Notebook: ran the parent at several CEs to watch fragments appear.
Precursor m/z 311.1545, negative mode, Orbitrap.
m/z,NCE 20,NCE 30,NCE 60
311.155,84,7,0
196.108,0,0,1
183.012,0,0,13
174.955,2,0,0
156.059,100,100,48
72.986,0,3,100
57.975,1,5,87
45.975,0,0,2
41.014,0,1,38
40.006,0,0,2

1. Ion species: [M-H]-
2. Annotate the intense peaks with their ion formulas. 183.012 C6H5N3O2S-; 156.059 C6H10N3S-; 41.014 CHN2-
3. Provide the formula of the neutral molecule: C14H24N4O2S
4. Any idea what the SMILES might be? CC1(C)CC(NC(=O)Nc2nnc(C(C)(C)C)s2)CCO1
